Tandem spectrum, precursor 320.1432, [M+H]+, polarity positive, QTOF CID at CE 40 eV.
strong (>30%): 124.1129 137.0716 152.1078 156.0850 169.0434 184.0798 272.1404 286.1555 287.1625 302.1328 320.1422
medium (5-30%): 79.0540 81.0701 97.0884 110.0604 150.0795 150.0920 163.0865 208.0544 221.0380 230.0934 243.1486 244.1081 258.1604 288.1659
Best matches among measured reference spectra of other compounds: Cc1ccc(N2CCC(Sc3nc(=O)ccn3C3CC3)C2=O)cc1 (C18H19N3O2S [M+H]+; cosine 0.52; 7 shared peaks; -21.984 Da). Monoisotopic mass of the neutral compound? 319.1354. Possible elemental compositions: C11H24F3N3S2 (-1.4 ppm), C16H21N3O2S (+1.5 ppm), C9H24ClFN5O2P (+6.0 ppm), C13H23Cl2N5 (+9.0 ppm); 42 CHNOPSFCl formulas within 10 ppm. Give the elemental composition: C16H21N3O2S. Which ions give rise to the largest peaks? 169.0434 C7H9N2OS+; 156.0850 C8H14NS+; 137.0716 C7H9N2O+. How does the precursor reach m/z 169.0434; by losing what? C9H13NO. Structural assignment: O=C1NC2CCCCC2CC1Sc1nc(O)cc(C2CC2)n1.
